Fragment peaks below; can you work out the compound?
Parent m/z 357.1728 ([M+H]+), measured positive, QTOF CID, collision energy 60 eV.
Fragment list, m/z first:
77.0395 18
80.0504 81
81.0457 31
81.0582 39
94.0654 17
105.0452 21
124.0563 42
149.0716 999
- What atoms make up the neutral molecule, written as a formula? C19H21FN4O2
- Annotation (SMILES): CN(C(=O)c1cc(C2CC2)n(C)n1)C1CCN(c2ccccc2F)C1=O
- Title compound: 5-cyclopropyl-N-[1-(2-fluorophenyl)-2-oxopyrrolidin-3-yl]-N,1-dimethyl-1H-pyrazole-3-carboxamide
